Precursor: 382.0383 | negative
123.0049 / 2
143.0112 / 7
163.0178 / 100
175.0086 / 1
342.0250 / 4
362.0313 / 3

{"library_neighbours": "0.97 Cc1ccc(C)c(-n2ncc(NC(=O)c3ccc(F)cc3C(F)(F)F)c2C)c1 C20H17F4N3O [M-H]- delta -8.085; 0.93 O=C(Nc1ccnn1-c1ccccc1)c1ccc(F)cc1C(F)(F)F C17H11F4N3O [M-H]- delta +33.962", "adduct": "[M-H]-", "formula": "C17H10ClF4N3O", "groups": "amide; benzene ring; pyrazole; trifluoromethyl; aryl fluoride; aryl chloride", "smiles": "O=C(Nc1ccn(-c2ccccc2Cl)n1)c1ccc(F)cc1C(F)(F)F", "instrument": "Bruker timsTOF Pro 2", "collision_energy": "40 eV", "ccs": "184.5"}
